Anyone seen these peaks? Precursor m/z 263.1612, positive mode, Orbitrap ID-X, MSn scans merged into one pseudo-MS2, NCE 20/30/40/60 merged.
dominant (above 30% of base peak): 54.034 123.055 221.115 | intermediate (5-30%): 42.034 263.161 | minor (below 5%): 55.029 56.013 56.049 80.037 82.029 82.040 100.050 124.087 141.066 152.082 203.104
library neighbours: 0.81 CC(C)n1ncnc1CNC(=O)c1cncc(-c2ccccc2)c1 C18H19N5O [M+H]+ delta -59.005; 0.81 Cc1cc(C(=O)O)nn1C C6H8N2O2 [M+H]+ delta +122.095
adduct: [M+H]+
candidate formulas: C12H26N2S2 (+0.7 ppm), C12H18N6O (-1.1 ppm), C17H20F2 (+2.4 ppm), C7H18F4N6 (+3.9 ppm), C11H22N2O5 (+4.0 ppm); 6 CHNOPSFCl formulas within 5 ppm
formula: C12H18N6O
precursor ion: C12H19N6O+
fragments: 221.115 C9H13N6O+, 123.055 C6H7N2O+, 42.034 C2H4N+
smiles: Cc1cc(C(=O)NCc2nncn2C(C)C)n(C)n1
name: 1,3-dimethyl-N-{[4-(propan-2-yl)-4H-1,2,4-triazol-3-yl]methyl}-1H-pyrazole-5-carboxamide
